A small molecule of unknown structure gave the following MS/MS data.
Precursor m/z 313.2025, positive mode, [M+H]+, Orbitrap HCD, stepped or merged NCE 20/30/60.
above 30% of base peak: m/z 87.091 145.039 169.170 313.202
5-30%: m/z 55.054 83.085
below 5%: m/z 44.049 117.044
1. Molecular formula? C18H24N4O
2. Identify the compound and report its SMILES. O=C(c1c[nH]c2ncccc12)N1CCN(C2CCCCC2)CC1
3. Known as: 1-CYCLOHEXYL-4-{1H-PYRROLO[2,3-B]PYRIDINE-3-CARBONYL}PIPERAZINE
